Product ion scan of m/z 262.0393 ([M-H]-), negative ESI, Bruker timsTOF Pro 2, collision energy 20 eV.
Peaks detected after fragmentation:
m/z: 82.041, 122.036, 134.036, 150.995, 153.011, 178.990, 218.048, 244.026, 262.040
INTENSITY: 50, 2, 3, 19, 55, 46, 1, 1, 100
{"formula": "C12H10ClN3O2", "smiles": "O=C(Nc1cn[nH]c1)C1Cc2cc(Cl)ccc2O1", "name": "5-chloro-N-(1H-pyrazol-4-yl)-2,3-dihydro-1-benzofuran-2-carboxamide"}
